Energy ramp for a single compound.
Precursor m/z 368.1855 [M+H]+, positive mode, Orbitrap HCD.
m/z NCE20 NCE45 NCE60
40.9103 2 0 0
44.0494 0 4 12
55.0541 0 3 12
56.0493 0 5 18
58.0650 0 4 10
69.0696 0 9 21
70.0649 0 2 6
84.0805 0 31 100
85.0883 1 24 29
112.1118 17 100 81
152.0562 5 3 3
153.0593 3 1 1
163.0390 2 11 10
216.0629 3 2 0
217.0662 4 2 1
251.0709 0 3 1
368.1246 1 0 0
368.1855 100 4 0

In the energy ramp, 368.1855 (C22H26NO4+) starts as the base peak and 84.0805 (C5H10N+) ends as it.
Top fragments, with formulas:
163.0390 C9H7O3+; 112.1118 C7H14N+; 85.0883 C5H11N+; 84.0805 C5H10N+; 69.0696 C5H9+; 56.0493 C3H6N+; 55.0541 C4H7+; 44.0494 C2H6N+
What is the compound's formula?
C22H25NO4
Identify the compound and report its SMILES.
COC(=O)c1ccccc1C(=O)c1ccc(OCCN2CCCCC2)cc1
Structure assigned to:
Pitofenone
